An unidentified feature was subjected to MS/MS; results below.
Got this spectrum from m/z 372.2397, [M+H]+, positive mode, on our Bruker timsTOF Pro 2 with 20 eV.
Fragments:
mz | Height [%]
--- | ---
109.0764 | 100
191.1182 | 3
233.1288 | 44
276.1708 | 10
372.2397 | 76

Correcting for [M+H]+, the parent compound comes out at 372.2397 - 1.0073 = 371.2324 Da.
My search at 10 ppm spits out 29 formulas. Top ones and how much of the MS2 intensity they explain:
C20H29N5O2 +0.8 ppm, 100%
C15H30ClN9 +3.1 ppm, 100%
C18H28F3N5 +7.4 ppm, 72%
Coverage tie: C20H29N5O2 and C15H30ClN9. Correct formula C20H29N5O2, mass error +0.8 ppm, RDBE 9.
Peak-by-peak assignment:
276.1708 C15H22N3O2+, loss of C5H8N2
233.1288 C13H17N2O2+, loss of C7H13N3
109.0764 C6H9N2+, loss of C14H21N3O2
Bond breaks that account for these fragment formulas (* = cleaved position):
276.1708 *CN(C)C(=O)C1C2CCC1(c1ccnn1CCOC)C2
233.1288 *C(=O)C1C2CCC1(c1ccnn1CCOC)C2
109.0764 *Cc1cnn(C)c1C
These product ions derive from Cn1ncc(CN(C)C(=O)C2C3CCC2(c2ccnn2CCOC)C3)c1C, molecular formula C20H29N5O2.
